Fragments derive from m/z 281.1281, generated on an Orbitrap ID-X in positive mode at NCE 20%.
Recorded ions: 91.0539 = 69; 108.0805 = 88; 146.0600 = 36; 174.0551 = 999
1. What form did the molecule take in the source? [M+H]+
2. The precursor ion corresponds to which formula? C17H17N2O2+
3. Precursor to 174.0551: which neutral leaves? C7H9N
4. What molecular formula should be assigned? C17H16N2O2
5. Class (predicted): Indolyl carboxylic acids and derivatives
6. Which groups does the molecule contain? carboxylic acid; secondary amine; benzene ring; indole
7. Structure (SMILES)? O=C(O)C(NCc1ccccc1)c1c[nH]c2ccccc12
8. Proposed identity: (benzylamino)(1H-indol-3-yl)acetic acid
